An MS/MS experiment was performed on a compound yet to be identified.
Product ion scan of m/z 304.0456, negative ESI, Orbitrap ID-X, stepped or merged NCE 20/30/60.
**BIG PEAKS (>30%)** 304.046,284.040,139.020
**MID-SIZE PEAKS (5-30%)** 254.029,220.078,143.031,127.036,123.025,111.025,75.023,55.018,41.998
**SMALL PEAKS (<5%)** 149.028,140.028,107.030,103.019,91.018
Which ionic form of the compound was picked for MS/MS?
[M-H]-
Assign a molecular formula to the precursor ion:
C12H12F2NO4S-
Key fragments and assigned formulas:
284.040 C12H11FNO4S-; 254.029 C11H9FNO3S-; 127.036 C7H5F2-; 55.018 C3H3O-; 41.998 CNO-
Signature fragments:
41.998 = cyanate
What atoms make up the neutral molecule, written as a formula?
C12H13F2NO4S
Groups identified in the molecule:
amide; sulfonamide; benzene ring; aryl fluoride
Enter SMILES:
Cc1cc(F)c(S(=O)(=O)NC(=O)C2(C)COC2)cc1F
